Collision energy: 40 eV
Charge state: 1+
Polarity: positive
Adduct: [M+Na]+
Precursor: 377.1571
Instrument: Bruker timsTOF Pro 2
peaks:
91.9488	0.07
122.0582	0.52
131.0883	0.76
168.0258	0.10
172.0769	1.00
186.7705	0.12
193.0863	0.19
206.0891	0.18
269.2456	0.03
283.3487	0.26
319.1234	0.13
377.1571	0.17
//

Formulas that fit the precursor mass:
C14H23ClN8O (-1.3 ppm), C15H26F3N2O2P (-1.5 ppm), C19H22N4O3 (-3.7 ppm), C19H27FO3S (+3.9 ppm), C12H22N10OS (-5.6 ppm); 50 CHNOPSFCl formulas within 10 ppm
Assigned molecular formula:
C19H22N4O3
Which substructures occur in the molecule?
amide, methoxy, benzene ring, indole, pyrrolidine
Output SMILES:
COC1CC(c2nnc(C)o2)N(C(=O)c2cc3c(C)cc(C)cc3[nH]2)C1
What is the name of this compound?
2-[(2R,4S)-4-methoxy-2-(5-methyl-1,3,4-oxadiazol-2-yl)pyrrolidine-1-carbonyl]-4,6-dimethyl-1H-indole
